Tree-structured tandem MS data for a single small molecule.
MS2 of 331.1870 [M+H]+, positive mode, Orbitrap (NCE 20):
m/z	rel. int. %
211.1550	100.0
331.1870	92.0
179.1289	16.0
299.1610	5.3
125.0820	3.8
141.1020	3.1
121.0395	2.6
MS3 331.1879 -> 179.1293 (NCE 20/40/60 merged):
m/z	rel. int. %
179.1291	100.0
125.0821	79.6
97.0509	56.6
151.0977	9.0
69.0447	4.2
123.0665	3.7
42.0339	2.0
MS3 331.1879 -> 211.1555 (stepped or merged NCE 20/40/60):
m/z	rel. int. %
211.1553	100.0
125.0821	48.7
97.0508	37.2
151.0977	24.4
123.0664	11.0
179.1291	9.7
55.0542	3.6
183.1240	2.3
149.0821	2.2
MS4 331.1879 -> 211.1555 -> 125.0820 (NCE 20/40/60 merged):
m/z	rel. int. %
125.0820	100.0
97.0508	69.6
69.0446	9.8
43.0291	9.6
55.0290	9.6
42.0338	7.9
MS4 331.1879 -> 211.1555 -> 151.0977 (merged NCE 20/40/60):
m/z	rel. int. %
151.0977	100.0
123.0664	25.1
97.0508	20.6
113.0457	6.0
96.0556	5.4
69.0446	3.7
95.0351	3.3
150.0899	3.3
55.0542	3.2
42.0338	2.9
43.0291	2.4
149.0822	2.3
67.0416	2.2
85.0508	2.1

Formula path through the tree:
C16H23N6O2+ -(C7H8N2O2)-> C9H15N4+
C16H23N6O2+ -(C6H4N2O)-> C10H19N4O+ -(C5H10O)-> C5H9N4+
C16H23N6O2+ -(C6H4N2O)-> C10H19N4O+ -(C3H8O)-> C7H11N4+
Formula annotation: C16H22N6O2
Structure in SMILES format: CCn1c(C(=O)Nc2ccccn2)nnc1N1CCC(OC)CC1
